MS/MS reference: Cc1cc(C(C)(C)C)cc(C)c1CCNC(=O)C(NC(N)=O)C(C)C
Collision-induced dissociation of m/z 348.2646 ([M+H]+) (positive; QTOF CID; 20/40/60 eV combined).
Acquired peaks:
72.0810 17 C4H10N+
115.0872 10 C5H11N2O+
133.1017 15 C10H13+
159.1174 7 C12H15+
174.1412 7 C13H18+
189.1646 100 C14H21+
206.1911 22 C14H24N+
305.2597 53 C19H33N2O+
CCS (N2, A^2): 191.3
